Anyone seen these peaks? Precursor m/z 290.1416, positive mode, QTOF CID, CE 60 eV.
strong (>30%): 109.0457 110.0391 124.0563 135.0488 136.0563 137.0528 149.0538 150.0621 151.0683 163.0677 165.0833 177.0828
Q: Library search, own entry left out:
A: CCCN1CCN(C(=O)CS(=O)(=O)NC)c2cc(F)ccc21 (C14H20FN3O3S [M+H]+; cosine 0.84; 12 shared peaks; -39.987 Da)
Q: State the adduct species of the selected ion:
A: [M+H]+
Q: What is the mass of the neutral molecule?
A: 289.1339
Q: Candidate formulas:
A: C14H16FN5O (+1.5 ppm), C13H21ClFN3O (-4.8 ppm), C7H21FN5O4P (+9.7 ppm); 21 CHNOPSFCl formulas within 10 ppm
Q: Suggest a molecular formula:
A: C14H16FN5O
Q: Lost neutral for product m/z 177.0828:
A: C4H7N3O
Q: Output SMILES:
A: CN1CCCN(C(=O)Cn2cncn2)c2ccc(F)cc21
